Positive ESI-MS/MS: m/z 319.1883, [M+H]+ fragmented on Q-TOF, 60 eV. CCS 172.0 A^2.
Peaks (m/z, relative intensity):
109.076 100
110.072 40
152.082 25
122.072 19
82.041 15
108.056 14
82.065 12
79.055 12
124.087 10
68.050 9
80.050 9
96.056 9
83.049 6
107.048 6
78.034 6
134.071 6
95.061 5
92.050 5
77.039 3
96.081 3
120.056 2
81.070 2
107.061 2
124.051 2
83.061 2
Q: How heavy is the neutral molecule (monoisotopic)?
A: 318.1804
Q: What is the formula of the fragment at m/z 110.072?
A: C5H8N3+
Q: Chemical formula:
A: C15H22N6O2
Q: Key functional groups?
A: amide; pyrazole
Q: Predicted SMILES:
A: Cc1cc(C)n(CC(=O)N(C)CC2OCCC2c2ncn[nH]2)n1
